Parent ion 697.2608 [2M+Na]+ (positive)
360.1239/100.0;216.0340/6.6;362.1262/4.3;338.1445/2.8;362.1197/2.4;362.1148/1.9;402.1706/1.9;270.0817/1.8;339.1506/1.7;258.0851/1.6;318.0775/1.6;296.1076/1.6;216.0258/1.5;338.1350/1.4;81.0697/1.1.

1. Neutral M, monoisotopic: 337.1348
2. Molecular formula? C17H23NO4S
3. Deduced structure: C1C=CC(CNS(=O)(=O)c2ccc(C)c(C(=O)OC(C)C)c2)C1
4. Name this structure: propan-2-yl 5-{[(cyclopent-2-en-1-yl)methyl]sulfamoyl}-2-methylbenzoate
5. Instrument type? Bruker timsTOF Pro 2
6. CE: 40 eV
7. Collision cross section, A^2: 267.2
